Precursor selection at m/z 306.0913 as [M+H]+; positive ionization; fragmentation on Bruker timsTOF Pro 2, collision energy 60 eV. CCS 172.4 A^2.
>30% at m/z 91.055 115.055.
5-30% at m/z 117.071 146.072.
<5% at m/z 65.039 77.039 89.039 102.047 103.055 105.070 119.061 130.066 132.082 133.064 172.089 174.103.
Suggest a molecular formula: C14H15N3O3S. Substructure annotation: aniline nitrogen; sulfonamide; benzene ring. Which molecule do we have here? N-(5-cyclopropyl-1,2,4-oxadiazol-3-yl)-2,3-dihydro-1H-indene-5-sulfonamide. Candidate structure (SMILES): O=S(=O)(Nc1noc(C2CC2)n1)c1ccc2c(c1)CCC2.
